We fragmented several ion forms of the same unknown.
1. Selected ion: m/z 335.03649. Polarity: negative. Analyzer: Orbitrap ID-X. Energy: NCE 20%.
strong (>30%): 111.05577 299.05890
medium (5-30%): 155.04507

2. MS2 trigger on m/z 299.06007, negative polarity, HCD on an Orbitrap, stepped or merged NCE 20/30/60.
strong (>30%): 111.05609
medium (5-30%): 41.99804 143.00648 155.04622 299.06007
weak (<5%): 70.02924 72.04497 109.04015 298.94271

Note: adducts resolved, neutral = 300.0671 from 335.03649 as [M+Cl]-; 300.0673 from 299.06007 as [M-H]-.
{"formula": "C13H14ClFN2O3", "fragments": "from the [M-H]- precursor, 155.04622 C6H7N2O3-, 143.00648 C7H5ClF-, 111.05609 C5H7N2O-, 109.04015 C5H5N2O-, 41.99804 CNO-", "smiles": "Fc1ccc(CN2CCNC(=O)C2CC(=O)O)c(Cl)c1"}
